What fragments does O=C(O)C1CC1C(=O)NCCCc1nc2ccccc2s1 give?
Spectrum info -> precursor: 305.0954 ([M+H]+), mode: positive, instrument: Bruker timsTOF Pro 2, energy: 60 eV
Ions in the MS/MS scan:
strong (>30%): 109.011 148.022 176.054
medium (5-30%): 104.050 136.022 143.074
weak (<5%): 108.003 113.024 121.011 162.038 174.038 175.045
